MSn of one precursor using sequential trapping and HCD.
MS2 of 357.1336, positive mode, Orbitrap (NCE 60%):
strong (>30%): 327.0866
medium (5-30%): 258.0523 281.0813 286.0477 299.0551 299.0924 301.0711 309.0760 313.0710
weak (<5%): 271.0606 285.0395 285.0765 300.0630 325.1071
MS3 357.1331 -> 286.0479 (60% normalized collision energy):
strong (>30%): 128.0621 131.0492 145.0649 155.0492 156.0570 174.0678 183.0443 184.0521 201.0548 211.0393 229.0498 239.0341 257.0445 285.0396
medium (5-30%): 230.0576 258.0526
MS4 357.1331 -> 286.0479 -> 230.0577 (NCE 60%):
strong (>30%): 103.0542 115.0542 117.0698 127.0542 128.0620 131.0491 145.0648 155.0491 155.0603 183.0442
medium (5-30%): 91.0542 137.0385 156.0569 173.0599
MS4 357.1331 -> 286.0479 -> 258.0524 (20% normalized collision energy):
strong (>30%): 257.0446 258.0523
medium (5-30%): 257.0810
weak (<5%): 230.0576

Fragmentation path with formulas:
C20H21O6+ -(C5H11)-> C15H10O6+ -(C2O2)-> C13H10O4+
C20H21O6+ -(C5H11)-> C15H10O6+ -(CO)-> C14H10O5+
Question: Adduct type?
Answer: [M+H]+
Question: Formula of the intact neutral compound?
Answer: C20H20O6
Question: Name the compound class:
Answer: Benzenoids > Phenalenes > Phenalenones
Question: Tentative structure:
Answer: COC1=C(O)c2c(O)c3c(c4c(C)cc(O)c(c24)C1=O)OC(C)C3(C)C
Question: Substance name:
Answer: (+/-)-Deoxyherqueinone
